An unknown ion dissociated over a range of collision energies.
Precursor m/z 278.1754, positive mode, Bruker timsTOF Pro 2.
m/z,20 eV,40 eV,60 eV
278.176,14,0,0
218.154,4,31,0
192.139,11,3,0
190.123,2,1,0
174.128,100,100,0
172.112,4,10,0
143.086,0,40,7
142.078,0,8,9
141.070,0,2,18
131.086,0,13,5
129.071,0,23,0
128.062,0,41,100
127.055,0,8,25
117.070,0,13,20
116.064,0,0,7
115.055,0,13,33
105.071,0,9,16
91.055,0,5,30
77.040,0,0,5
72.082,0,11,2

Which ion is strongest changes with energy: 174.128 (C12H16N+) at the low end, 128.062 (C10H8+) at the high end.
Name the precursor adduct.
[M+H]+
Peak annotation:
218.154 C14H20NO+, 192.139 C12H18NO+, 174.128 C12H16N+, 172.112 C12H14N+, 143.086 C11H11+, 141.070 C11H9+, 131.086 C10H11+, 129.071 C10H9+
Which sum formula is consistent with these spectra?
C16H23NO3
In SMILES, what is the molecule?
COC(C)C(=O)N1CCC(c2ccccc2CO)CC1
